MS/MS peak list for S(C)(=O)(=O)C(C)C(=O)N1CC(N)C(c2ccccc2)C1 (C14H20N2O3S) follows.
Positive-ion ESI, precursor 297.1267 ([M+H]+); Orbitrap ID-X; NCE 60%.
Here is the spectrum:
DOMINANT | 68.049,117.070,129.070,144.080,146.096
INTERMEDIATE | 61.010,62.990,91.054,104.062,128.062,145.088
